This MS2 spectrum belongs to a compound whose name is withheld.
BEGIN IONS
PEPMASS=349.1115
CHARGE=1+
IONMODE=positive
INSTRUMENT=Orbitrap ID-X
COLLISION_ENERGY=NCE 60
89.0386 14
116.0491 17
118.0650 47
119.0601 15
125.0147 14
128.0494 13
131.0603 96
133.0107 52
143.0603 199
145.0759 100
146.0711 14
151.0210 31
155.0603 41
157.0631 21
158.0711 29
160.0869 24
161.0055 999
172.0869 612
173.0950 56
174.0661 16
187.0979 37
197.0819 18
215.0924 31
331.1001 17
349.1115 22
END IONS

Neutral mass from [M+H]+: 349.1115 - 1.0073 = 348.1042 Da.
At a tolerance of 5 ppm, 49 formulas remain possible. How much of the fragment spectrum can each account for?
C11H12N10O4 -0.2 ppm, 99%
C19H16N4OS -0.7 ppm, 99%
C16H17FN4O2S -4.0 ppm, 99%
NOTE: C19H16N4OS and C11H12N10O4 tie on coverage -> reporting C19H16N4OS (-0.7 ppm, RDBE 14)
Fragments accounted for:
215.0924 C11H11N4O+, loss of C8H6S
187.0979 C10H11N4+, loss of C9H6OS
172.0869 C10H10N3+, loss of C9H7NOS
161.0055 C9H5OS+, loss of C10H12N4
155.0603 C10H7N2+, loss of C9H10N2OS
143.0603 C9H7N2+, loss of C10H10N2OS
133.0107 C8H5S+, loss of C11H12N4O
Fragment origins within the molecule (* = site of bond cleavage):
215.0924 *C(=O)NCc1ccc(-c2cnn(C)c2)nc1
187.0979 *NCc1ccc(-c2cnn(C)c2)nc1
172.0869 *Cc1ccc(-c2cnn(C)c2)nc1
161.0055 *C(=O)c1cc2ccccc2s1
Correct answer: Cn1cc(-c2ccc(CNC(=O)c3cc4ccccc4s3)cn2)cn1 with formula C19H16N4OS
